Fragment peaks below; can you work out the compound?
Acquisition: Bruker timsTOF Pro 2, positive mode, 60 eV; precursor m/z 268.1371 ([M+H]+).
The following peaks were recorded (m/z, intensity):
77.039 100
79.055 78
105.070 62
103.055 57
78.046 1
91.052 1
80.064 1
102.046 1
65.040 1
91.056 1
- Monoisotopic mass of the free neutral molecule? 267.1293
- Formula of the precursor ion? C14H22NO2S+
- m/z 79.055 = C6H7+
- what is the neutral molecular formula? C14H21NO2S
- Sum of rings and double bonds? 5
- Annotated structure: COc1ccc(C)cc1CSCC(=O)NC(C)C
